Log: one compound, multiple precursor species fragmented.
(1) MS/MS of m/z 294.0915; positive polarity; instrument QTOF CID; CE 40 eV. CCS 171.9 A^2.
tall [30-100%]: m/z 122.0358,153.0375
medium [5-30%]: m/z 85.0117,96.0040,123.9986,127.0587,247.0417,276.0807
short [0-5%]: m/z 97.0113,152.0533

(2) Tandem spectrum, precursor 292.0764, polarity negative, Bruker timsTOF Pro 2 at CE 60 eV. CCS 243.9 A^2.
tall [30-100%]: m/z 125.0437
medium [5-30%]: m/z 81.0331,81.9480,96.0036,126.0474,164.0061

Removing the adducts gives 293.0842 from 294.0915 as [M+H]+; 293.0837 from 292.0764 as [M-H]-.
Give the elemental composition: C13H15N3O3S. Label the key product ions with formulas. from the [M+H]+ precursor, 276.0807 C13H14N3O2S+, 153.0375 C8H9OS+, 122.0358 C5H4N3O+, 96.0040 C5H4S+, 85.0117 C4H5S+. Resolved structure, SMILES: CCCc1ccc(C(=O)Nc2ccn(CC(=O)O)n2)s1. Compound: 2-[3-(5-propylthiophene-2-amido)-1H-pyrazol-1-yl]acetic acid.
